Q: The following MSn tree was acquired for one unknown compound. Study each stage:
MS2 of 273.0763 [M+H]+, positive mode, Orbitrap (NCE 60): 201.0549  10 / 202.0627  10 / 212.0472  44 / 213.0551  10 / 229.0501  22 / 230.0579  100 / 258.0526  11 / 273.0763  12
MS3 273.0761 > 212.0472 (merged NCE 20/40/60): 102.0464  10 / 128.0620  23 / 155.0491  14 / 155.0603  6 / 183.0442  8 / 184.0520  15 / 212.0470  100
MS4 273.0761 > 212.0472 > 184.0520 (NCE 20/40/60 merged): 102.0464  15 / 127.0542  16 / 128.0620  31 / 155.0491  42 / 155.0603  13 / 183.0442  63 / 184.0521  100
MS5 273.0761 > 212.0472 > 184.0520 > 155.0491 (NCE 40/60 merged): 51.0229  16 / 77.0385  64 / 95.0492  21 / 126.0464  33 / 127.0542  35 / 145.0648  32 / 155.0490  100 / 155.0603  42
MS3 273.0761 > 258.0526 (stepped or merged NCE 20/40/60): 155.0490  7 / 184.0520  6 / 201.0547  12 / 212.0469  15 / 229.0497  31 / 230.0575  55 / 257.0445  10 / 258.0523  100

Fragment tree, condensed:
C15H13O5+ -(C2H5O2)-> C13H8O3+ -(CO)-> C12H8O2+ -(CHO)-> C11H7O+
C15H13O5+ -(CH3)-> C14H10O5+
Formula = C15H12O5
Class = Benzopyrans / 1-benzopyrans
Smiles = COc1cc(O)c2c(=O)c3c(C)cc(O)cc3oc2c1
Name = Griseoxanthone C
